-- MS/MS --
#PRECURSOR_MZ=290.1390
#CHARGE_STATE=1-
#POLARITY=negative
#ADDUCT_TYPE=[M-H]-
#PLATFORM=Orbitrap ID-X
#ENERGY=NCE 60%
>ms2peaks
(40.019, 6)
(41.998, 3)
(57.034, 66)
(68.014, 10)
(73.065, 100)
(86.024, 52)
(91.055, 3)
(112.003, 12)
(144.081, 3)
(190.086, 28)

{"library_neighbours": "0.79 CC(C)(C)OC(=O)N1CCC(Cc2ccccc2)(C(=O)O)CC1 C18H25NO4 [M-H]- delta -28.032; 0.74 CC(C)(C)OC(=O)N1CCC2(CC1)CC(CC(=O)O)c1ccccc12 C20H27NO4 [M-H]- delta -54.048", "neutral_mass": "291.1471", "formula": "C16H21NO4", "precursor_ion": "C16H20NO4-", "fragments": "86.024 C3H4NO2-; 73.065 C4H9O-; 57.034 C3H5O-", "rdbe": "7", "smiles": "CC(C)(C)OC(=O)N1CC(c2ccccc2)CC1C(=O)O"}
